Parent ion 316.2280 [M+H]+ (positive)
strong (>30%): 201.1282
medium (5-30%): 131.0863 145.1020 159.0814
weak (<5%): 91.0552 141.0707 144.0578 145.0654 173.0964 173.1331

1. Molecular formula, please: C20H29NO2
2. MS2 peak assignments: 201.1282 C14H17O+; 173.1331 C13H17+; 173.0964 C12H13O+; 159.0814 C11H11O+; 145.1020 C11H13+; 131.0863 C10H11+; 91.0552 C7H7+
3. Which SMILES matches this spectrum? C1CC(O)CCC1NC1CCCOc2cc3c(cc21)CCCC3
4. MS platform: Bruker timsTOF Pro 2
5. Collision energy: stepped 20/40/60 eV
6. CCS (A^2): 182.9
